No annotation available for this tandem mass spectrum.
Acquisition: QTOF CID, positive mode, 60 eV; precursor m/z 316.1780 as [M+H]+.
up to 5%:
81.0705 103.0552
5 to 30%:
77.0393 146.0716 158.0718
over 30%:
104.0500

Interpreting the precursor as [M+H]+ gives M = 316.1780 - 1.0073, i.e. 315.1707 Da.
Searched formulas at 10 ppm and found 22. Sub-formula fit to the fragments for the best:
C13H22FN5O3 +0.2 ppm, 86%
C16H21N5O2 +3.8 ppm, 100%
C11H22ClN9 +6.5 ppm, 86%
C11H19F2N9 -7.7 ppm, 90%
C21H21N3 -9.0 ppm, 100%
The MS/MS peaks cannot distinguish C16H21N5O2 from C21H21N3. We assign C16H21N5O2 (+3.8 ppm error, RDBE 9).
Subformula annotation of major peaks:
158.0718 C9H8N3+, loss of C7H14N2O2
146.0716 C8H8N3+, loss of C8H14N2O2
104.0500 C7H6N+, loss of C9H16N4O2
77.0393 C6H5+, loss of C10H17N5O2; phenyl
Likely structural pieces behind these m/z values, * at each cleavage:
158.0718 *Cc1nc(-c2ccccc2)n[nH]1
146.0716 *c1nc(-c2ccccc2)n[nH]1
77.0393 *c1ccccc1
Everything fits O=C(NCc1nc(-c2ccccc2)n[nH]1)NC1CCC(O)CC1, a C16H21N5O2 molecule.
